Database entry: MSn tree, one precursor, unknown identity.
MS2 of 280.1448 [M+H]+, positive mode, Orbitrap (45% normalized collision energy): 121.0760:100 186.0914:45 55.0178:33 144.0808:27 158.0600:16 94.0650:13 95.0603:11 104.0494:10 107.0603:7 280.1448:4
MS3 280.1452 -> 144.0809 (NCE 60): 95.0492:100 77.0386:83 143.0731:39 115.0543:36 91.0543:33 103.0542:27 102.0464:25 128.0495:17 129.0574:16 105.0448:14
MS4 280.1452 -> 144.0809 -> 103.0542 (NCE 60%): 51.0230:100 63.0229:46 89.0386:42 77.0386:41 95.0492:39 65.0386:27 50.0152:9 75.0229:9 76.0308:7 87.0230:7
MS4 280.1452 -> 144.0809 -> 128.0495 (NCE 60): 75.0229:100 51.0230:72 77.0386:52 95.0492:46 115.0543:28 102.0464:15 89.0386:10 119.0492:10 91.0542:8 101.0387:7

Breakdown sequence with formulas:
C17H18N3O+ -(C7H8N2O)-> C10H10N+ -(C2H3N)-> C8H7+
C17H18N3O+ -(C7H8N2O)-> C10H10N+ -(CH4)-> C9H6N+
Q: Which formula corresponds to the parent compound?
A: C17H17N3O
Q: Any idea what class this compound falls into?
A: Indoles and derivatives / N-alkylindoles
Q: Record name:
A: Ramosetron
Q: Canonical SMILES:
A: Cn1cc(C(=O)C2CCc3nc[nH]c3C2)c2ccccc21
